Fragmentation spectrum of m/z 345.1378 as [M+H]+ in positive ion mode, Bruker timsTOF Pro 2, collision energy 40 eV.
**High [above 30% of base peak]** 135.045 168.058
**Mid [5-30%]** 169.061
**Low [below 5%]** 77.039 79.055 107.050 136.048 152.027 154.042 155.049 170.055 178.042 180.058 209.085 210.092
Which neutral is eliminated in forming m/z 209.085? C8H8O2
Q: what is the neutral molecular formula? C19H21ClN2O2
Resolved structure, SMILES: Cc1ccc(Cl)cc1N1CCN(Cc2cccc(C(=O)O)c2)CC1
